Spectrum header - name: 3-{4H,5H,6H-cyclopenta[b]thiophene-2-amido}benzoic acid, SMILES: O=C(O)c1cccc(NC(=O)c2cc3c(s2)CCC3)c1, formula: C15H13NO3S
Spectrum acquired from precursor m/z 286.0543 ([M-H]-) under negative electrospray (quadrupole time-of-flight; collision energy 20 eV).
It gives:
242.064,1.00 / 286.054,0.81 / 123.026,0.15 / 92.050,0.09 / 162.021,0.06 / 166.034,0.05
